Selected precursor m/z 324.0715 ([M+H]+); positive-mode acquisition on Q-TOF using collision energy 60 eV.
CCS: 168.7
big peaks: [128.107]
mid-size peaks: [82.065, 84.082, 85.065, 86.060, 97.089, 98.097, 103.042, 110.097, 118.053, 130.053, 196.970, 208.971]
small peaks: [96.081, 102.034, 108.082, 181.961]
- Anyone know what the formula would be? C14H18BrN3O
- SMILES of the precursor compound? CC1CCN(Cc2nc3cc(Br)ccc3[nH]2)CC1O
